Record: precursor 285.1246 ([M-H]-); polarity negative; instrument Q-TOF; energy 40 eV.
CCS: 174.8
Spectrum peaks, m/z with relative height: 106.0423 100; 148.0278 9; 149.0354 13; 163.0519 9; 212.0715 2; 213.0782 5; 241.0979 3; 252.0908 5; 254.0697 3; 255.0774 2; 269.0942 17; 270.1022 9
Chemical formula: C16H18N2O3. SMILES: C(=O)(Nc1cn(C)c(=O)cc1C)c1ccc(C)c(OC)c1.
